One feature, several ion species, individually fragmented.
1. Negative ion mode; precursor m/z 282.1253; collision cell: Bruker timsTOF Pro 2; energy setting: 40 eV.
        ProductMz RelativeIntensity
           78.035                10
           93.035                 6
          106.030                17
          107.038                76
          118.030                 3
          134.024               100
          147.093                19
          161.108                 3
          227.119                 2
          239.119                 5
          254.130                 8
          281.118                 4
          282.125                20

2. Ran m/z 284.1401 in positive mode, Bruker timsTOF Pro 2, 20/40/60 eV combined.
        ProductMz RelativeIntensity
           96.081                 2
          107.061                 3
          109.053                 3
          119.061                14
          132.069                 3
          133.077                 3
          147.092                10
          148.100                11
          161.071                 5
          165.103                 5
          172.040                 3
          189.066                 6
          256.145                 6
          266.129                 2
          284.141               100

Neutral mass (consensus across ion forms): 283.1326 from 282.1253 as [M-H]-; 283.1328 from 284.1401 as [M+H]+
1. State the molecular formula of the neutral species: C16H17N3O2
2. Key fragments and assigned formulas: from the [M-H]- precursor, 147.093 C9H11N2-, 134.024 C7H4NO2-, 107.038 C6H5NO-, 106.030 C6H4NO-, 78.035 C5H4N-
3. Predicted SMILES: O=C(Nc1ccc(O)cc1)c1ccnc(C2CCCC2)n1
4. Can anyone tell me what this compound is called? 2-cyclopentyl-N-(4-hydroxyphenyl)pyrimidine-4-carboxamide
